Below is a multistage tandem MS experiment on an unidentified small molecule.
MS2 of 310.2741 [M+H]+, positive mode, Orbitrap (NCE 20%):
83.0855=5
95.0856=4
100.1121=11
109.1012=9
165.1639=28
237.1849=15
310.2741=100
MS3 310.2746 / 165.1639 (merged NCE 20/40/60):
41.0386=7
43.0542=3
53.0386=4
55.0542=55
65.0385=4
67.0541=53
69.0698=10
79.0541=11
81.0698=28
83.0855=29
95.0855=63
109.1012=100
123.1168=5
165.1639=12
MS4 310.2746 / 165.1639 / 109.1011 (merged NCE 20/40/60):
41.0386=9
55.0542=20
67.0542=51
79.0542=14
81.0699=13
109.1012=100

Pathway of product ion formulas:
C19H36NO2+, minus C7H15NO2 gives C12H21+, minus C4H8 gives C8H13+
1. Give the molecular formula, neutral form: C19H35NO2
2. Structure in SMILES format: CCN(CC)CCOC(=O)C1(C2CCCCC2)CCCCC1
3. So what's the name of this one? dicyclomine
